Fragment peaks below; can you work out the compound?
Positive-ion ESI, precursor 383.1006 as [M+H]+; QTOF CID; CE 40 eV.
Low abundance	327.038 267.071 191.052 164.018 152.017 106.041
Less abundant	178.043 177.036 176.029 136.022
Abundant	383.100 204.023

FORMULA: C19H18N4OS2
SMILES: c12ccccc1SCC(C)CN2C(=O)c1sc(-c2ncccn2)nc1C
